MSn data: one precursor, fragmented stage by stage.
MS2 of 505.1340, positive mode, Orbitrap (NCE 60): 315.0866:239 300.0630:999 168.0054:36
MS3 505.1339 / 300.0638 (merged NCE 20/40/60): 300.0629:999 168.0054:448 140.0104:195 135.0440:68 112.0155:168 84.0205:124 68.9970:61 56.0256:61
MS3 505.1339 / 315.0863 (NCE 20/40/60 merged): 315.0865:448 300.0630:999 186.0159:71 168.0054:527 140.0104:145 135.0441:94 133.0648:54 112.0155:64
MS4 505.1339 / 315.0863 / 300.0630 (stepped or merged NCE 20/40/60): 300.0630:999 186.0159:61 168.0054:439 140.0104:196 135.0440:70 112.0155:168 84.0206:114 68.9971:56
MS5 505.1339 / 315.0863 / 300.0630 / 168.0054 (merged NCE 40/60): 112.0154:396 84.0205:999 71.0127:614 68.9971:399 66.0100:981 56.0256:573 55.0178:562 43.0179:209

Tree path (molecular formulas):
C24H25O12+, minus C8H13O6 gives C16H12O6+
C24H25O12+, minus C7H10O6 gives C17H15O6+, minus CH3 gives C16H12O6+
1. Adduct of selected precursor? [M+H]+
2. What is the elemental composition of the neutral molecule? C24H24O12
3. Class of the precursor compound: Flavonoids
4. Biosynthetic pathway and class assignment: Shikimates and Phenylpropanoids; Flavonoids; Flavones
5. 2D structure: COC(=O)C1OC(Oc2cc3oc(-c4ccc(OC)cc4)cc(=O)c3c(O)c2OC)C(O)C(O)C1O
6. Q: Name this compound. Comanthosid A
